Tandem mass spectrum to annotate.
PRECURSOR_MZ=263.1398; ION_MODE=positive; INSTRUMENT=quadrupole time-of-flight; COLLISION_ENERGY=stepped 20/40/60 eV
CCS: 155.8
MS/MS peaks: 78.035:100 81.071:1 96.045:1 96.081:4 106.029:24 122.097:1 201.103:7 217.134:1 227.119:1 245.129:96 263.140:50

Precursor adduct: [M+H]+. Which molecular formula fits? C14H18N2O3. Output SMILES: O=C(O)CC1CCCN(C(=O)c2ccccn2)CC1.
